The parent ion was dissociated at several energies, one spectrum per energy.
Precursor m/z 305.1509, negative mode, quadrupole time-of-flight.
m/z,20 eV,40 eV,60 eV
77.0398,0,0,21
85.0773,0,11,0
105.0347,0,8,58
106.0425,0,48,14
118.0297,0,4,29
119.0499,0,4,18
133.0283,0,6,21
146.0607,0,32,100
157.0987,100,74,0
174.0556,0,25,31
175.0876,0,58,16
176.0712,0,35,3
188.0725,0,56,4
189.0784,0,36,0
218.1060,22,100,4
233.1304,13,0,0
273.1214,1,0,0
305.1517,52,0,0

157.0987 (C7H13N2O2-) rules the low-energy spectrum, and 146.0607 (C9H8NO-) rules the high-energy one.
1. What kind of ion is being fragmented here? [M-H]-
2. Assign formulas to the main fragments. 233.1304 C13H17N2O2-, 218.1060 C12H14N2O2-, 189.0784 C11H11NO2-, 188.0725 C11H10NO2-, 176.0712 C10H10NO2-, 175.0876 C10H11N2O-, 174.0556 C10H8NO2-, 157.0987 C7H13N2O2-
3. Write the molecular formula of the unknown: C16H22N2O4
4. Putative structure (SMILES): C(=O)(O)CCN1CCN(C(=O)Cc2ccc(OC)cc2)CC1
